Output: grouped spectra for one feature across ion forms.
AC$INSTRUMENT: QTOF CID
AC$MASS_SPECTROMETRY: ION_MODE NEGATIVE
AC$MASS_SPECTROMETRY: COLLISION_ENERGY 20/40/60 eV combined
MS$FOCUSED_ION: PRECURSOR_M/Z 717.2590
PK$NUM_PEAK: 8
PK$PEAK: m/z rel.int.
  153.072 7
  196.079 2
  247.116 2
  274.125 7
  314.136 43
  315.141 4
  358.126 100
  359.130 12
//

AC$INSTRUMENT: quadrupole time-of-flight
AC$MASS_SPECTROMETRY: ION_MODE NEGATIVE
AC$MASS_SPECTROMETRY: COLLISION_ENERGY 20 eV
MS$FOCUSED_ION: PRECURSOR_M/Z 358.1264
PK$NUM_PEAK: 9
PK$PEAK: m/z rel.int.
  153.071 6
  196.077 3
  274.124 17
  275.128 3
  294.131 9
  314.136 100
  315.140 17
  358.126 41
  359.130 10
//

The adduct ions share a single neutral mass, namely 359.1331 from 717.2590 as [2M-H]-, 359.1337 from 358.1264 as [M-H]-.
- Provide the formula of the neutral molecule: C20H19F2NO3
- Annotated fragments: from the [2M-H]- precursor, 358.126 C20H18F2NO3-; 314.136 C19H18F2NO-
- Proposed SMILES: CC1(C)C(CNC(=O)c2ccccc2-c2ccccc2C(=O)O)C1(F)F
